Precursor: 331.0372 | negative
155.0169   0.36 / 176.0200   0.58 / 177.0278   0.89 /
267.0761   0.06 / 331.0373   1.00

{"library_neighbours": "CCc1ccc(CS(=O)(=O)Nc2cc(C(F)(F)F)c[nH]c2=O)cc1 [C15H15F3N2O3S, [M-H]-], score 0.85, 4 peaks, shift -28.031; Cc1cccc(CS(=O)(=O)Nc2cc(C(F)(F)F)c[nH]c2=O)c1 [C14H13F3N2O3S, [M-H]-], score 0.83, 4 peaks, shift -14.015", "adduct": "[M-H]-", "neutral_mass": "332.0442", "candidate_formulas": "C15H9FN2O6 (0.0 ppm), C13H11F3N2O3S (+0.7 ppm), C11H10F6N2OS (+8.1 ppm), C11H13FN4O3S2 (+9.5 ppm); 109 CHNOPSFCl formulas within 10 ppm", "formula": "C13H11F3N2O3S", "fragments": "177.0278 C6H4F3N2O-, 155.0169 C7H7O2S-", "smiles": "N(c1cc(C(F)(F)F)c[nH]c1=O)S(=O)(=O)Cc1ccccc1", "instrument": "Bruker timsTOF Pro 2", "collision_energy": "20 eV", "ccs": "162.2"}
